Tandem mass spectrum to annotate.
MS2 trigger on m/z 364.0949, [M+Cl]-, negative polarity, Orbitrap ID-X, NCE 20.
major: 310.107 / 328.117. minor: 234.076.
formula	C18H19NO5
groups	amide; phenol; alcohol; methoxy; benzene ring
smiles	c1(O)ccc(C=CC(=O)NCC(O)c2ccc(O)cc2)cc1OC
name	N-Feruloyloctopamine
